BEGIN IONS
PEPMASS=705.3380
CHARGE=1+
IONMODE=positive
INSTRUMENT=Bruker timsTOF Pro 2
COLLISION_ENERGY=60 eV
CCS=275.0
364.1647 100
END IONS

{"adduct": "[2M+Na]+", "neutral_mass": "341.1739", "formula": "C19H23N3O3", "rdbe": "10"}
